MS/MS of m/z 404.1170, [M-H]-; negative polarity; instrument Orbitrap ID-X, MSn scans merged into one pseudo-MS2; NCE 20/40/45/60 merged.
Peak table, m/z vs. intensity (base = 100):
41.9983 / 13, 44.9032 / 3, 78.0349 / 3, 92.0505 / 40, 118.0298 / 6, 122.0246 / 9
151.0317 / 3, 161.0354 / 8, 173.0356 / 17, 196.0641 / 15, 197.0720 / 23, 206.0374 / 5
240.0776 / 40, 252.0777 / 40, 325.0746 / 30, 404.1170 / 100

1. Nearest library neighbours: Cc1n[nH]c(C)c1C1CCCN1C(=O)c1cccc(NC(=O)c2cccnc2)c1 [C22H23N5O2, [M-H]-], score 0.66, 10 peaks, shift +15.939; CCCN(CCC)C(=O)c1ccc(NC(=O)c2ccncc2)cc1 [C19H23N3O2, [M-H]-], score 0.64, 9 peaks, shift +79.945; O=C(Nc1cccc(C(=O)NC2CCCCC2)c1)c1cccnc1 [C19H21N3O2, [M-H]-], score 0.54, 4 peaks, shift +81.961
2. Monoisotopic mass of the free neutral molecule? 405.1244
3. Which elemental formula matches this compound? C23H20ClN3O2
4. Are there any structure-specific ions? 41.9983 = cyanate
5. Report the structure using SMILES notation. O=C(NCC1(c2ccc(Cl)cc2)CC1)c1ccc(NC(=O)c2ccncc2)cc1
